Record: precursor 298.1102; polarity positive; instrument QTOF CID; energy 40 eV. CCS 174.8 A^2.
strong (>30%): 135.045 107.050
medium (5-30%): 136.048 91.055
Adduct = [M+H]+
Neutral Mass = 297.1035
Formula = C14H19NO4S
Diagnostic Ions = 91.055 = benzyl/tropylium
Groups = carboxylic acid; sulfonamide; benzene ring
Smiles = CC(C)C1(S(=O)(=O)NCc2ccc(C(=O)O)cc2)CC1
